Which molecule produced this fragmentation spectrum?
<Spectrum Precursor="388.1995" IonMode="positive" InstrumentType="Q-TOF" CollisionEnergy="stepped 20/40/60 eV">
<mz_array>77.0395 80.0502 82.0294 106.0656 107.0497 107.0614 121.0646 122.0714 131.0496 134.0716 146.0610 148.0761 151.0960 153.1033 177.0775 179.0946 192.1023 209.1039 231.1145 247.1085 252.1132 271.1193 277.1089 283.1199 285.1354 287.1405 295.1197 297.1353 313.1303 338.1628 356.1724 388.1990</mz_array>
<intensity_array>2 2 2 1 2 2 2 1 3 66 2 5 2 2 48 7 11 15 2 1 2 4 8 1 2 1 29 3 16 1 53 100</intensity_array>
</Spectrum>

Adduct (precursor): [M+H]+
Formula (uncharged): C19H25N5O4
Enter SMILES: COCc1nc2n(n1)CC(NC(=O)N1CCOC(c3cccc(O)c3)C1)CC2
